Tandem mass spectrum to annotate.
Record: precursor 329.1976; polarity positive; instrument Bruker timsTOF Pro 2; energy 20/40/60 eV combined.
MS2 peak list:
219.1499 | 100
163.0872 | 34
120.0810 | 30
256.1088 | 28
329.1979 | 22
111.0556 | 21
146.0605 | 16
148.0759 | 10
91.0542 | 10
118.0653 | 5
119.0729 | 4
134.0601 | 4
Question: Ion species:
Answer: [M+H]+
Question: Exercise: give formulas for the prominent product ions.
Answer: 219.1499 C13H19N2O+; 163.0872 C9H11N2O+; 120.0810 C8H10N+
Question: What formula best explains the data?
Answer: C18H24N4O2
Question: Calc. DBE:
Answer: 9
Question: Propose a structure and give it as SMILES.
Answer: CCC(C)NC(=O)c1ccc(NCc2nnc(C3CC3)o2)c(C)c1
